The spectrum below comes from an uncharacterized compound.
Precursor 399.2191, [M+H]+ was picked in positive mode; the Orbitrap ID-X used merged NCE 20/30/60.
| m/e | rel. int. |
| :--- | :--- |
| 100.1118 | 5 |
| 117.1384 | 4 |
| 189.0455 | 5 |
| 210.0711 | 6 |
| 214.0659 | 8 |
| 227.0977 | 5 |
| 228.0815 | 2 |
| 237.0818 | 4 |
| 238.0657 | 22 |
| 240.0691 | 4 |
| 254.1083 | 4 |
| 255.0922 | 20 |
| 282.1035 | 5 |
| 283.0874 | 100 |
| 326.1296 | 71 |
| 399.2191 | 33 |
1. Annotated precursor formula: C22H28FN4O2+
2. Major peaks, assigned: 326.1296 C18H17FN3O2+, 283.0874 C16H12FN2O2+, 282.1035 C16H13FN3O+, 254.1083 C15H13FN3+, 238.0657 C15H9FNO+, 227.0977 C14H12FN2+, 210.0711 C14H9FN+, 100.1118 C6H14N+
3. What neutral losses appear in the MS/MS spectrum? C4H11N (diethylamine) to 326.1296
4. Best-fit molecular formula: C22H27FN4O2
5. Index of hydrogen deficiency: 11
6. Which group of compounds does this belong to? Indolines
7. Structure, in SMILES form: c12cc(F)ccc1NC(=O)C2=Cc1[nH]c(C)c(C(=O)NCCN(CC)CC)c1C
8. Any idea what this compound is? Sunitinib
